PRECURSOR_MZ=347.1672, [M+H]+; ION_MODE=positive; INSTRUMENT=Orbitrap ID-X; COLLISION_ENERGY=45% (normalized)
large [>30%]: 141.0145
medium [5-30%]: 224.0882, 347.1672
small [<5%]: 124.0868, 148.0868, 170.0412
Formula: C18H20F2N4O
Rdbe: 10
Smiles: Cc1cnc(N(C)C2CCCN(C(=O)c3c(F)cccc3F)C2)nc1
